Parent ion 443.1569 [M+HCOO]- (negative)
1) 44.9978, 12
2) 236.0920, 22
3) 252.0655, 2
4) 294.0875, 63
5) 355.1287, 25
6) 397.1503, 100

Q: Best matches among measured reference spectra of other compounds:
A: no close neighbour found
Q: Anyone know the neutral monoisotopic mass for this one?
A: 398.1590
Q: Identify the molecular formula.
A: C20H22N4O5
Q: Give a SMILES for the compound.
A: CN(C)C(=O)COC(=O)Cc1ccc(OC(=O)c2ccc(N=C(N)N)cc2)cc1
Q: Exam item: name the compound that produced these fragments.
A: Camostat Mesilate
Q: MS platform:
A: Orbitrap ID-X
Q: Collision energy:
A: NCE 20
